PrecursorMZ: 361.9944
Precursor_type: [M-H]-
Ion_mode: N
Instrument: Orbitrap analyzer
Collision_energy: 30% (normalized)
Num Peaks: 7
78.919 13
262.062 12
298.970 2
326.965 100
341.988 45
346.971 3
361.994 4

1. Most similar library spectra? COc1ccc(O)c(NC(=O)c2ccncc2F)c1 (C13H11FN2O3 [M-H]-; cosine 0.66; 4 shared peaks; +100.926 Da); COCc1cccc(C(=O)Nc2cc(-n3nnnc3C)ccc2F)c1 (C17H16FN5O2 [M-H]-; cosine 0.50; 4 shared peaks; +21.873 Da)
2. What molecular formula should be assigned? C15H11BrFN3O2
3. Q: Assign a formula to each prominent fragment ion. 341.988 C15H9BrN3O2-; 326.965 C14H6BrN3O2-; 78.919 Br-
4. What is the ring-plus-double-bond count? 11
5. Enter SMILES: COc1cc2c(Nc3ccc(Br)cc3F)ncnc2cc1O
